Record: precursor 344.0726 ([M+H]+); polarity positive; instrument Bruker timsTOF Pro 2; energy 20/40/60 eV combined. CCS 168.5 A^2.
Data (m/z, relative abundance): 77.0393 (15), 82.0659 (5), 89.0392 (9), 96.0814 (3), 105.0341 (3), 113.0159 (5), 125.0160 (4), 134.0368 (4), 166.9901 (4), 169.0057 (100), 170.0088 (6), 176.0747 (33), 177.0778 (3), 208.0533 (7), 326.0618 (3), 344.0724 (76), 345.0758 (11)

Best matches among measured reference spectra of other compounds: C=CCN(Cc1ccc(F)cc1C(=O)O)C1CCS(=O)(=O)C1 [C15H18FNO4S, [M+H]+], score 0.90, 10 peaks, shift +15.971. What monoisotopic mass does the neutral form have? 343.0645. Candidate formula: C15H18ClNO4S. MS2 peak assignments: 176.0747 C7H14NO2S+; 169.0057 C8H6ClO2+; 77.0393 C6H5+. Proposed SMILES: O=C(O)c1cccc(Cl)c1CN(C1CC1)C1CCS(=O)(=O)C1.
